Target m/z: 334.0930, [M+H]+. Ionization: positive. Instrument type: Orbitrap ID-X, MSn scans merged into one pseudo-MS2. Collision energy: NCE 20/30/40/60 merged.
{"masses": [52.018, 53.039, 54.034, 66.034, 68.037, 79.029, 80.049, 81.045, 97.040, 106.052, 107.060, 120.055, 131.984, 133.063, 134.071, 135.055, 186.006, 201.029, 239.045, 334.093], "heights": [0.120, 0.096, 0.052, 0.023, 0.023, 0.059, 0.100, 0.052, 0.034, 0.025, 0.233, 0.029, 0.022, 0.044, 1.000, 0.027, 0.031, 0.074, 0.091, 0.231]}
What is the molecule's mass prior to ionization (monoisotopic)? 333.0860. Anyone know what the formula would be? C15H13F2N5S. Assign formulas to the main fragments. 239.045 C11H9F2N2S+; 201.029 C8H7F2N2S+; 134.071 C7H8N3+; 107.060 C6H7N2+; 79.029 C4H3N2+; 54.034 C3H4N+; 53.039 C4H5+; 52.018 C3H2N+. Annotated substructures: benzene ring, thiazole, aryl fluoride. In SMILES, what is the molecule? c1cncc(N2CC(N(C)c3nc4c(F)cc(F)cc4s3)C2)n1.
